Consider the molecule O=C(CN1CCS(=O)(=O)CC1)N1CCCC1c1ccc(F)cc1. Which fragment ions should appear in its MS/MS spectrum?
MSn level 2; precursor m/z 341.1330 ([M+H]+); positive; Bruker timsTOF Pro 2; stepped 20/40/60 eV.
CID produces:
peak_mz intensity Ion
82.0651 51 C5H8N+
83.0721 26 C5H9N+
104.0166 26 C3H6NOS+
148.0433 1000 C5H10NO2S+
150.0405 60
341.1337 394 C16H22FN2O3S+
CCS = 180.7
